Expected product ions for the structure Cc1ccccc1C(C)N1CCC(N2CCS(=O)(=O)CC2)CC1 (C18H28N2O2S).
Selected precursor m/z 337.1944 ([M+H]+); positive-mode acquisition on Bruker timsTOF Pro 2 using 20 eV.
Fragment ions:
84.0809[11];
119.0860[100];
202.1596[5];
219.1169[43];
221.1135[3];
337.1945[50]
